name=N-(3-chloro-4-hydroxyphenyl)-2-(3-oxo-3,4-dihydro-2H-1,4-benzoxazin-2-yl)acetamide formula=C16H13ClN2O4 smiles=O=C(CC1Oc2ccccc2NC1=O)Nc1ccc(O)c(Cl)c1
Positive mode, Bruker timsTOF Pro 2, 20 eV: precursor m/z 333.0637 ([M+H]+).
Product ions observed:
#ProductMz, rel. int., Ion
190.051, 100, C10H8NO3+
148.040, 21, C8H6NO2+
292.058, 10, 
120.045, 7, C7H6NO+
